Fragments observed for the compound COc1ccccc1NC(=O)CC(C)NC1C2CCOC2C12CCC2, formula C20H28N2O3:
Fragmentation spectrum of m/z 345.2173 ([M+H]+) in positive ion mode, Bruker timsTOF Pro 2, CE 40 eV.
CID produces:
Tall at m/z 98.097, 124.077, 137.097, 180.139.
Medium at m/z 67.055, 77.039, 79.055, 81.034, 81.070, 91.055, 93.071, 95.050, 95.086, 107.086, 109.066, 109.102, 112.113, 119.086.
Short at m/z 83.049, 109.053.
CCS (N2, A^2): 191.2
